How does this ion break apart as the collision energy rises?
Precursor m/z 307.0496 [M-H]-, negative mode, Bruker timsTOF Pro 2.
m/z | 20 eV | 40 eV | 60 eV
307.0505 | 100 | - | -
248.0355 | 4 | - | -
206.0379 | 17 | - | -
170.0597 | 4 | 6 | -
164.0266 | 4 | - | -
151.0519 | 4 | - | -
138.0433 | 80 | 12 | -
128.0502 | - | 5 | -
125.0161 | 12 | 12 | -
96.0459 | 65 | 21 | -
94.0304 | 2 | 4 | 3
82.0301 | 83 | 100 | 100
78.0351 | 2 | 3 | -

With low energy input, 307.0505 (C14H12ClN2O4-) is the prominent product ion; with high energy input, 82.0301 (C4H4NO-) is.
Assigned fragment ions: 138.0433 C6H6N2O2-; 125.0161 C7H6Cl-; 82.0301 C4H4NO-
What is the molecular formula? C14H13ClN2O4
SMILES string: Cc1cc(C(=O)N(CC(=O)O)Cc2ccccc2Cl)no1
